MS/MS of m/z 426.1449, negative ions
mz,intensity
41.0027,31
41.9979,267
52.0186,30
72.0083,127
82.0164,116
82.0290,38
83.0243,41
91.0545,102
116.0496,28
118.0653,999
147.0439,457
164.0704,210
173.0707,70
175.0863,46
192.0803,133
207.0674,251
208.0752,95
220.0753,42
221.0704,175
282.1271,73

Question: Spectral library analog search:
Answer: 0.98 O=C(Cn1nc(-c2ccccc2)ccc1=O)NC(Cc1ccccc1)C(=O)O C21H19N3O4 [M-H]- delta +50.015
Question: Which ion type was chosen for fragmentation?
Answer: [M-H]-
Question: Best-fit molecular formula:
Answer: C25H21N3O4
Question: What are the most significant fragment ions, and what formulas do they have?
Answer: 221.0704 C14H9N2O-, 220.0753 C15H10NO-, 164.0704 C9H10NO2-, 118.0653 C8H8N-, 91.0545 C7H7-, 82.0290 C4H4NO-, 72.0083 C2H2NO2-, 41.9979 CNO-
Question: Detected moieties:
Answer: carboxylic acid, amide, benzene ring
Question: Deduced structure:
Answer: n1(CC(=O)NC(Cc2ccccc2)C(=O)O)nc(-c2ccc3ccccc3c2)ccc1=O
Question: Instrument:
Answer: Orbitrap ID-X
Question: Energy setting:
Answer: NCE 60%
